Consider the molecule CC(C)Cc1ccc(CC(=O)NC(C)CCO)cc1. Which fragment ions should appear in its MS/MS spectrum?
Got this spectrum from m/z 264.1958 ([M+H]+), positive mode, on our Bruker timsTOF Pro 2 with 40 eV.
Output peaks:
79.055 / 4 <C6H7+>, 90.092 / 12 <C4H12NO+>, 91.055 / 41 <C7H7+>, 103.055 / 3 <C8H7+>, 105.071 / 100 <C8H9+>, 136.077 / 2 <C8H10NO+>, 147.118 / 72 <C11H15+>
CCS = 169.4
